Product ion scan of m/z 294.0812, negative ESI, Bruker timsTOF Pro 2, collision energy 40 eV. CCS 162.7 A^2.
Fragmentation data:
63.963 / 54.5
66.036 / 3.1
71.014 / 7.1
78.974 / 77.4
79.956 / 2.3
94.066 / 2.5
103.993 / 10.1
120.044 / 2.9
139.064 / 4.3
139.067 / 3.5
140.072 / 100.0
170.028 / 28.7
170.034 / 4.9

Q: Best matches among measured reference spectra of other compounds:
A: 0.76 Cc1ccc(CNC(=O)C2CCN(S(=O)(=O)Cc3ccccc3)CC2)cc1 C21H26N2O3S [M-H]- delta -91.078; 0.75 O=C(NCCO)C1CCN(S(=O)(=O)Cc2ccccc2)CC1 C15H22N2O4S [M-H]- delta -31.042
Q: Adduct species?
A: [M-H]-
Q: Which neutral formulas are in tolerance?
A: C11H18FNO5S (-1.7 ppm), C6H17Cl2F2N7 (-2.0 ppm), C14H17NO4S (+2.2 ppm); 36 CHNOPSFCl formulas within 10 ppm
Q: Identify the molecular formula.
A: C14H17NO4S
Q: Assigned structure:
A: O=C(O)C1CC1C1CC1NS(=O)(=O)Cc1ccccc1
